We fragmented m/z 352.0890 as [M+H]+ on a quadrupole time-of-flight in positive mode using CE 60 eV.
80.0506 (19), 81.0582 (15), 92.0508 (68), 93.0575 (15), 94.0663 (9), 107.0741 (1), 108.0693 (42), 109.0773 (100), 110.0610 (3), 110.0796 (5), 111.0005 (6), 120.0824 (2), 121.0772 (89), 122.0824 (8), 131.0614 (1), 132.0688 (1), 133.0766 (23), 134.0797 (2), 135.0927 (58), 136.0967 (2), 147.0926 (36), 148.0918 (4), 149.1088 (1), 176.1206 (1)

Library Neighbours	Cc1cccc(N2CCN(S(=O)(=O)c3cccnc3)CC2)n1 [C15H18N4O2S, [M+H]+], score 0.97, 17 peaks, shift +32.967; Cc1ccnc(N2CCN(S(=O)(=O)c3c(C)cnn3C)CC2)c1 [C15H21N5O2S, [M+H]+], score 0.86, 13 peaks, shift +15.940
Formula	C16H18ClN3O2S
Precursor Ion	C16H19ClN3O2S+
Rdbe	9
Smiles	c1ccc(N2CCN(S(=O)(=O)c3ccc(Cl)cc3)CC2)nc1C
